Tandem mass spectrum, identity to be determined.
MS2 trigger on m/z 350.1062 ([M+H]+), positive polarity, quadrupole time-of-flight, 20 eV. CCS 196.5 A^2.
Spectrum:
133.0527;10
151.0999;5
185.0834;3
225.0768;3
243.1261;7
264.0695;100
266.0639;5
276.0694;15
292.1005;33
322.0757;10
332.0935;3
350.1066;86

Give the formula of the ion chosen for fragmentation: C17H20NO5S+. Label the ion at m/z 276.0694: C14H14NO3S+. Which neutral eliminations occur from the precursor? C3H6O2 (C3H6O2 (methyl acetate or propionic acid)) to 276.0694. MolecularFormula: C17H19NO5S. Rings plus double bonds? 9. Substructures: amide; benzene ring. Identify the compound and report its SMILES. CCOCC(=O)Nc1ccc(Oc2ccc(S(C)(=O)=O)cc2)cc1.
